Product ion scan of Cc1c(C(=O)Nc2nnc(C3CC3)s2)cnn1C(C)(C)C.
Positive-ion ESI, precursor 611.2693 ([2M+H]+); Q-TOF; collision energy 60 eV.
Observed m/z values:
# abundant (>30%)
109.0395 [C5H5N2O+]
# less abundant (5-30%)
165.1015 [C9H13N2O+],142.0420 [C5H8N3S+],306.1394 [C14H20N5OS+]
# low abundance (<5%)
144.0413,176.0502
